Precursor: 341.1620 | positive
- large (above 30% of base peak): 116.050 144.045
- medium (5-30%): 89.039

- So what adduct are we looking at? [M+H]+
- Give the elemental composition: C18H20N4O3
- Which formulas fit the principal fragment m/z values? 144.045 C9H6NO+, 116.050 C8H6N+
- Structure, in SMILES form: C(=O)(c1ccc2cc[nH]c2c1)N1CCOC(c2nnc(C(C)C)o2)C1
- Which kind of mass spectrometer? Bruker timsTOF Pro 2
- Energy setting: 60 eV
- CCS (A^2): 183.3
